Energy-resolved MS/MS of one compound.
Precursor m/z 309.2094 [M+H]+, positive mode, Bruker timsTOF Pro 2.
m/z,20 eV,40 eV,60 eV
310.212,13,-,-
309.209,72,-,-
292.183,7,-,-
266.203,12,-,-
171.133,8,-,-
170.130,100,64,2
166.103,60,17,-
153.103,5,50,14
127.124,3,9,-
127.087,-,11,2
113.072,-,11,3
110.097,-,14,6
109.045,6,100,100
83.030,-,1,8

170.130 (C8H16N3O+) dominates at low energy and 109.045 (C7H6F+) at high energy.
Neutral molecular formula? C16H25FN4O. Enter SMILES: c1cc(CN(C)CCN2CCC(NC(N)=O)CC2)ccc1F. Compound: [1-(2-{[(4-fluorophenyl)methyl](methyl)amino}ethyl)piperidin-4-yl]urea.
